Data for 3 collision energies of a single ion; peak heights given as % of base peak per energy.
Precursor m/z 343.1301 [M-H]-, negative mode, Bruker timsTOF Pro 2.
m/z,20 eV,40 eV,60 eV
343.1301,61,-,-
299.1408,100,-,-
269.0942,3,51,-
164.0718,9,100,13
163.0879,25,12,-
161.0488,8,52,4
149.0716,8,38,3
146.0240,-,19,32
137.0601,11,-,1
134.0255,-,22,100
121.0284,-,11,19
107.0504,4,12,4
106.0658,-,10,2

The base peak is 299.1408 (C17H19N2O3-) when the collision energy is low and 134.0255 (C7H4NO2-) when it is high.
fragments: 299.1408 C17H19N2O3-, 269.0942 C15H13N2O3-, 164.0718 C9H10NO2-, 163.0879 C9H11N2O-, 161.0488 C9H7NO2-, 149.0716 C8H9N2O-, 146.0240 C8H4NO2-, 137.0601 C8H9O2-
formula: C18H20N2O5
smiles: COc1ccc(CN(C)C(=O)c2ccc(C(=O)O)c(C)n2)c(OC)c1
